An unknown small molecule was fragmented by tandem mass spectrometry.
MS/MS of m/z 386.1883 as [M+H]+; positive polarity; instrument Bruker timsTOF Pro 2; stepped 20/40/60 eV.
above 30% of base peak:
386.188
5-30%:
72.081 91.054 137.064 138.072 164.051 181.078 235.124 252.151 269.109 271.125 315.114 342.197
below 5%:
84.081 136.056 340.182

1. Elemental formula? C21H24FN3O3
2. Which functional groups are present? carboxylic acid, amide, tertiary amine, aniline nitrogen, benzene ring, piperazine, aryl fluoride
3. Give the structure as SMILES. CCN1CCN(c2ccc(C(=O)NC(C(=O)O)c3ccccc3)cc2F)CC1
4. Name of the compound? (2S)-2-{[4-(4-ethylpiperazin-1-yl)-3-fluorophenyl]formamido}-2-phenylacetic acid
